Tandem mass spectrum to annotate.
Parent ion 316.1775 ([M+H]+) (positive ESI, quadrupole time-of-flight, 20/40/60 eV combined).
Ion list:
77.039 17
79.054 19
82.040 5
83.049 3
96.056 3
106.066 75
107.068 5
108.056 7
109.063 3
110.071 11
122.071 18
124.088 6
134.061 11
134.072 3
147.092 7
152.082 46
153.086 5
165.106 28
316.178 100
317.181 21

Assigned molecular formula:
C16H21N5O2
Proposed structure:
Cc1ccc(C(=O)N(C)CC2OCCC2c2ncn[nH]2)nc1C
